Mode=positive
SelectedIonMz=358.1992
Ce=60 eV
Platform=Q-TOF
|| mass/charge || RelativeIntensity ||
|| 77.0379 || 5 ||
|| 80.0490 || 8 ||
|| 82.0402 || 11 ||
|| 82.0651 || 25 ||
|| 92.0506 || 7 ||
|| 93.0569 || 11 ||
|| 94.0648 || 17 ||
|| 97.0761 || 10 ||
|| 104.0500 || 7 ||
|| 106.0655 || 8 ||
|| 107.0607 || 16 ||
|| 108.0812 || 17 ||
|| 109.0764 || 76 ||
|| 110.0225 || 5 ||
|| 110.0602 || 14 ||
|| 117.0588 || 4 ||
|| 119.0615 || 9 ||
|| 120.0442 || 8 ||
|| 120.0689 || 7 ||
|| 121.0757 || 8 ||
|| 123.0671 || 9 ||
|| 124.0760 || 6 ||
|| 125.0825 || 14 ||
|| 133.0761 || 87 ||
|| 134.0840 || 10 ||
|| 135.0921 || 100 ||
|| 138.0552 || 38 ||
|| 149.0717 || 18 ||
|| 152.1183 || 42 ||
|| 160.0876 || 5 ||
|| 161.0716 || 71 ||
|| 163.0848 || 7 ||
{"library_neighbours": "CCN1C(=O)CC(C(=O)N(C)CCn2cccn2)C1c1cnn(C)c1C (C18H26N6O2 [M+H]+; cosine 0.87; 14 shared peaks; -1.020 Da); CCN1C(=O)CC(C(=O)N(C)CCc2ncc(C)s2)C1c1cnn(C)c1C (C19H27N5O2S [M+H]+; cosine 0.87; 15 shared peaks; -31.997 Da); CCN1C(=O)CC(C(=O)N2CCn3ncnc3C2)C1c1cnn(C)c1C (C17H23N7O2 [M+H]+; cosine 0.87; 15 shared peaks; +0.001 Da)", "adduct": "[M+H]+", "formula": "C17H23N7O2", "precursor_ion": "C17H24N7O2+", "fragments": "161.0716 C9H9N2O+, 152.1183 C8H14N3+, 135.0921 C8H11N2+, 133.0761 C8H9N2+, 109.0764 C6H9N2+", "groups": "amide, lactam, pyrazole", "smiles": "CCN1C(=O)CC(C(=O)N2CCn3cnnc3C2)C1c1cnn(C)c1C"}
